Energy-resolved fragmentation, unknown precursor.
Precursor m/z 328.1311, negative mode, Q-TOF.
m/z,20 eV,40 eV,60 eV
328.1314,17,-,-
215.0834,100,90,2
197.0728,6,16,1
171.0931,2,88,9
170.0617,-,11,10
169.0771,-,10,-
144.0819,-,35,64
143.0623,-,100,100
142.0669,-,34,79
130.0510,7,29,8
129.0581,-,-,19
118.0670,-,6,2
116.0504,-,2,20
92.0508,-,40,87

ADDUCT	[M-H]-
FRAGMENTS	197.0728 C12H9N2O-, 171.0931 C11H11N2-, 143.0623 C9H7N2-, 142.0669 C10H8N-, 130.0510 C5H8NO3-, 92.0508 C6H6N-
FORMULA	C17H19N3O4
SMILES	C(CC(=O)N1CCOCC1C(=O)O)c1cnn(-c2ccccc2)c1
